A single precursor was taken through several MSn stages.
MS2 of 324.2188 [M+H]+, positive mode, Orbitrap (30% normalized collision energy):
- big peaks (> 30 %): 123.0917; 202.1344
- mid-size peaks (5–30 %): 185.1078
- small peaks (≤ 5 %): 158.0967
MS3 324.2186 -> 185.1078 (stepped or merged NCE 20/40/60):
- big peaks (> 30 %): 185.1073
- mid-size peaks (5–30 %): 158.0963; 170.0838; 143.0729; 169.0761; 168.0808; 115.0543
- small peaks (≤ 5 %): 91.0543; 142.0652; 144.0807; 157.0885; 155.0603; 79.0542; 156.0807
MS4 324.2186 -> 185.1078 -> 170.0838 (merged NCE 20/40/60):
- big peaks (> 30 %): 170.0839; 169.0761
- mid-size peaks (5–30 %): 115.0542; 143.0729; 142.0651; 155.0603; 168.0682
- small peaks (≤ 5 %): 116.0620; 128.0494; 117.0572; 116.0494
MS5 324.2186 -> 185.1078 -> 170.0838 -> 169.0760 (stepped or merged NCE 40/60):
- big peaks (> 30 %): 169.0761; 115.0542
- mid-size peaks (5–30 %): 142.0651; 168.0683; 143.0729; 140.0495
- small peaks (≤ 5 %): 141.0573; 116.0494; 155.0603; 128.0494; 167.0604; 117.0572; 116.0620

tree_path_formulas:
C19H26N5+ -(C7H13N3)-> C12H13N2+ -(CH3)-> C11H10N2+ -(H)-> C11H9N2+
Question: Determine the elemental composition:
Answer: C19H25N5
Question: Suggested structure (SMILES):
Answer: Cc1ccc(C)c(-n2ncc(NC(C)c3cc(C)n(C)n3)c2C)c1
